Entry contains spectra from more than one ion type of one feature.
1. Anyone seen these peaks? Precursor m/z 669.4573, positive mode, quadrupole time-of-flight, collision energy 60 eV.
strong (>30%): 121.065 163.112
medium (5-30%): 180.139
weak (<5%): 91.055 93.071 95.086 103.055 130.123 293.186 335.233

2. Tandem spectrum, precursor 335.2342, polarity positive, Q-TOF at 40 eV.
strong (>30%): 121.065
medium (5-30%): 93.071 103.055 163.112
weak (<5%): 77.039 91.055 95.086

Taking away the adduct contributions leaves 334.2250 from 669.4573 as [2M+H]+; 334.2269 from 335.2342 as [M+H]+.
Which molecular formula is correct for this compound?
C19H30N2O3
Assign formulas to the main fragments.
from the [2M+H]+ precursor, 180.139 C11H18NO+; 163.112 C11H15O+; 121.065 C8H9O+; 95.086 C7H11+
Give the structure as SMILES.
C1(NC(=O)NCCc2ccc(OC(C)C)cc2)CCC(CO)CC1
